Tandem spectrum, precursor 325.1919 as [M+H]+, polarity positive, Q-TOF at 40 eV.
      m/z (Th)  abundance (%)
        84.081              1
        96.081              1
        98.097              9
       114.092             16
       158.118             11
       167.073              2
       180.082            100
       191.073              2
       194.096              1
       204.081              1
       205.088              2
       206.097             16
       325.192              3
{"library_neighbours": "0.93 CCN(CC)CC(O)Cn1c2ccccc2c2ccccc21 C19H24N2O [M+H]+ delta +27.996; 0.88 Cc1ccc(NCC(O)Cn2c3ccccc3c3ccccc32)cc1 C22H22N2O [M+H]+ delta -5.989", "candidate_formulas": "C17H25FN2O3 (-0.9 ppm), C18H29O3P (-2.5 ppm), C20H24N2O2 (+2.6 ppm), C19H29ClO2 (-3.0 ppm), C17H25F5 (-9.3 ppm); 28 CHNOPSFCl formulas within 10 ppm", "formula": "C20H24N2O2", "smiles": "OC1CCN(CC(O)Cn2c3ccccc3c3ccccc32)CC1"}
